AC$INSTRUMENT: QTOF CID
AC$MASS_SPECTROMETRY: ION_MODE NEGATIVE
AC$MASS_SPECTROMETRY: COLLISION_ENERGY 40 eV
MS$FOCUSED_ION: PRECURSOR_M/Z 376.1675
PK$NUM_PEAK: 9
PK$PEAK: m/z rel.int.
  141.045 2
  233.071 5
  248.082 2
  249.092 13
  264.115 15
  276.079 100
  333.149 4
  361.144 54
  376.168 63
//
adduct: [M-H]-
formula: C22H23N3O3
smiles: COc1cccc(-c2cc(NC(=O)C3CCOCC3)n(-c3ccccc3)n2)c1
